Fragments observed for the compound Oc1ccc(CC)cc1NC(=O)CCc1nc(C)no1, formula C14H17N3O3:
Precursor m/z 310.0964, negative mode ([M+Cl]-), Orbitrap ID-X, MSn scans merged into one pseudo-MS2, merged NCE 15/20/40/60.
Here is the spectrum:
BEGIN PEAKS
136.0768 : 1.00
274.1198 : 0.36
121.0535 : 0.08
190.0873 : 0.04
41.9984 : 0.03
98.0248 : 0.03
96.0092 : 0.02
END PEAKS
